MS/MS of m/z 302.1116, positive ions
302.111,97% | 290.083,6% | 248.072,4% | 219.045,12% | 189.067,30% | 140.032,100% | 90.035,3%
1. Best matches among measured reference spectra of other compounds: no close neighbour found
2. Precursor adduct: [M+H]+
3. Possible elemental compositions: C8H20FN5O2S2 (+0.3 ppm), C13H14F3N3O2 (+1.7 ppm), C11H19F3NO3P (-3.8 ppm); 37 CHNOPSFCl formulas within 10 ppm
4. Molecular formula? C13H14F3N3O2
5. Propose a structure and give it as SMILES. CCn1c(=O)[nH]c2cc(C(=O)N(C)CC(F)(F)F)ccc21
6. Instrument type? Bruker timsTOF Pro 2
7. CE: 20 eV
8. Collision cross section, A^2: 165.1
